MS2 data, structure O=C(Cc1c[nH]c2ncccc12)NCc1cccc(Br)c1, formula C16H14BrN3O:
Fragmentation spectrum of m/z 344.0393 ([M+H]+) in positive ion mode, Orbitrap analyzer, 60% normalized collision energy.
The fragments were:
abundant: 131.0603
less abundant: 132.0681; 133.0759; 159.0553; 168.9648
low abundance: 344.0399
